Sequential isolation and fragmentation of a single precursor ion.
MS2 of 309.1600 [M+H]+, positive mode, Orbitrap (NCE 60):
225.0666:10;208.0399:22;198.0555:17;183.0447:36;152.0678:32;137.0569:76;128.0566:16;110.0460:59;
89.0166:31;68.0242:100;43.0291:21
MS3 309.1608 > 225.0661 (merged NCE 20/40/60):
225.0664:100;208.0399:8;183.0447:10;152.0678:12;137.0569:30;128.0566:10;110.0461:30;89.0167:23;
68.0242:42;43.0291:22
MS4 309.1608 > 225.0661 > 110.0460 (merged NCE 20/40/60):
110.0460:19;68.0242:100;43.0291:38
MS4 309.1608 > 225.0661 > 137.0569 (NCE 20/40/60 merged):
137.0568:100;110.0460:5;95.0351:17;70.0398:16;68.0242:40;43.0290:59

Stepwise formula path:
C12H21N8S+ -(C6H12)-> C6H9N8S+
{"formula": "C12H20N8S", "smiles": "CSc1ncn(-c2nc(NC(C)C)nc(NC(C)C)n2)n1", "name": "6-[3-(METHYLSULFANYL)-1H-1,2,4-TRIAZOL-1-YL]-N2,N4-BIS(PROPAN-2-YL)-1,3,5-TRIAZINE-2,4-DIAMINE"}
